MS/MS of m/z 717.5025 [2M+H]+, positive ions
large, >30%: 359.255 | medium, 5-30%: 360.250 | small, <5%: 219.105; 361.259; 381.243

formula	C19H30N6O
fragments	359.255 C19H31N6O+
instrument	Bruker timsTOF Pro 2
collision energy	20 eV
ccs	289.8
